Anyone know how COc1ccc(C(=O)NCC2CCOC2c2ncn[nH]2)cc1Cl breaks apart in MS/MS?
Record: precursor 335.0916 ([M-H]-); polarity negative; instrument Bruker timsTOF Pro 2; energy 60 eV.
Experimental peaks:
dominant [> 30 %] at m/z 108.057.
intermediate [5–30 %] at m/z 96.021 107.049 125.988.
minor [≤ 5 %] at m/z 80.050 120.056.
Collision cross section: 181.0
